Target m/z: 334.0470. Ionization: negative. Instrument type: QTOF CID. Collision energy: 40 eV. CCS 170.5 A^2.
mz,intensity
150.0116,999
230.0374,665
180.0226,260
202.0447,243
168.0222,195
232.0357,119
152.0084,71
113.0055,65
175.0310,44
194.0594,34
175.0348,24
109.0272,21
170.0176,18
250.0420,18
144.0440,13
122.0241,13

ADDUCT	[M-H]-
NEUTRAL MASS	335.0536
PRECURSOR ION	C14H12ClF3NO3-
FRAGMENTS	230.0374 C13H9ClNO-; 194.0594 C13H8NO-; 180.0226 C9H7ClNO-; 168.0222 C8H7ClNO-; 150.0116 C8H5ClN-
FORMULA	C14H13ClF3NO3
RDBE	7
GROUPS	carboxylic acid, amide, benzene ring, pyrrolidine, trifluoromethyl, aryl chloride
SMILES	Cc1cc(C(=O)N2CC(C(=O)O)C(C(F)(F)F)C2)ccc1Cl
